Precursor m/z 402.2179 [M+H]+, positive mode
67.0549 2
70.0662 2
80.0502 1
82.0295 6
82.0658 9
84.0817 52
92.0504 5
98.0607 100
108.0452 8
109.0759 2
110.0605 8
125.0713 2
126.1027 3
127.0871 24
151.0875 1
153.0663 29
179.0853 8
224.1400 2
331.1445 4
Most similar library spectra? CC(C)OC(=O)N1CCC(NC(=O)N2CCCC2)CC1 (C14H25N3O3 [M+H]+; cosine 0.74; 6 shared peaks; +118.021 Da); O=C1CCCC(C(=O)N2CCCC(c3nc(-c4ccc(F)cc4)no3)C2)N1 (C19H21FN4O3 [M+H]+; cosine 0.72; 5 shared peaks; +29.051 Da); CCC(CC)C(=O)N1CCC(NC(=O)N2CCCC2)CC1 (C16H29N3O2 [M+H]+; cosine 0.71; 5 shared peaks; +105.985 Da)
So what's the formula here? C17H31N5O4S
SMILES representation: CS(=O)(=O)NC1CCCN(C(=O)NC2CCCN(C(=O)N3CCCC3)C2)C1
Which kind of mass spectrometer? Bruker timsTOF Pro 2
CE: 60 eV
CCS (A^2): 191.2
